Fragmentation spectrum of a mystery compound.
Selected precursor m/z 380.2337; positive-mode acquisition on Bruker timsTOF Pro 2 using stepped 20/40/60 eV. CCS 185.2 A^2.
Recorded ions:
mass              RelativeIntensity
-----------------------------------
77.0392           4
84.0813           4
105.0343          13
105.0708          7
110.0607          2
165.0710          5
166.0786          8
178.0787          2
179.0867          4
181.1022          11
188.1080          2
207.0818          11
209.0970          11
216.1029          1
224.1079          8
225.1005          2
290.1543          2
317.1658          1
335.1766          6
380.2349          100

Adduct [M+H]+ -> M = 380.2337 - 1.0073 = 379.2264 Da
35 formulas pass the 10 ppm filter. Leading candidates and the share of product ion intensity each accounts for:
C14H31FN7O2P +0.9 ppm, 60%
C23H29N3O2 +1.2 ppm, 97%
C13H27F2N9O2 +2.2 ppm, 66%
C18H30ClN7 +3.4 ppm, 65%
C19H25N9 +8.3 ppm, 65%
Fragment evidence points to C23H29N3O2; deviation +1.2 ppm, 11 rings plus double bonds.
Proposed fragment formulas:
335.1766 C21H23N2O2+, loss of dimethylamine or ethylamine (C2H7N)
105.0708 C8H9+, loss of C15H21N3O2
105.0343 C7H5O+, loss of C16H25N3O; benzoyl
84.0813 C5H10N+, loss of C18H20N2O2; tetrahydropyridinium (piperidine type)
77.0392 C6H5+, loss of C17H25N3O2; phenyl
Record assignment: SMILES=O=C(NCc1cccc(CN(C)C)c1)C1CCCN(C(=O)c2ccccc2)C1; formula=C23H29N3O2
